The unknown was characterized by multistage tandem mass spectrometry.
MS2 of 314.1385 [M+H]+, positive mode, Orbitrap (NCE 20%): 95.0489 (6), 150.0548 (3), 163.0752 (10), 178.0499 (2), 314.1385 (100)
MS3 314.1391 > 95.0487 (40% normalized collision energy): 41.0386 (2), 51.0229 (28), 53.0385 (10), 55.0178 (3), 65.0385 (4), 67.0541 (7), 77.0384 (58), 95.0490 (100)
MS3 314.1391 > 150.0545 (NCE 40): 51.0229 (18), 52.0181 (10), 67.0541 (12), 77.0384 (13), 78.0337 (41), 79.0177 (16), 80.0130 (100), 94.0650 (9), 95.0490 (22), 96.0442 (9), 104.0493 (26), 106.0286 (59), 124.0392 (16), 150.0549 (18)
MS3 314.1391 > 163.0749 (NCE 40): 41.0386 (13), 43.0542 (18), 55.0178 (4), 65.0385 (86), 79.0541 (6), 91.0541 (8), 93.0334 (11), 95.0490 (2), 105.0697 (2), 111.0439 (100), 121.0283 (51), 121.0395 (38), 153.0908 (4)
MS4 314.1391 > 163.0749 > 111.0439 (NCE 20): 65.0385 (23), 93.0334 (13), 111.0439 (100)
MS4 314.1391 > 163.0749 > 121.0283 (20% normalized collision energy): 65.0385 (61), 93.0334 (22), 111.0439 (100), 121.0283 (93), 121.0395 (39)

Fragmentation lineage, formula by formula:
C18H20NO4+ -(C12H13NO3)-> C6H7O+
C18H20NO4+ -(C10H12O2)-> C8H8NO2+
C18H20NO4+ -(C8H9NO2)-> C10H11O2+ -(C4H4)-> C6H7O2+
C18H20NO4+ -(C8H9NO2)-> C10H11O2+ -(C3H6)-> C7H5O2+
1. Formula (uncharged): C18H19NO4
2. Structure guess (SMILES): CCCOc1cccc(C(=O)Nc2ccc3c(c2)OCCO3)c1
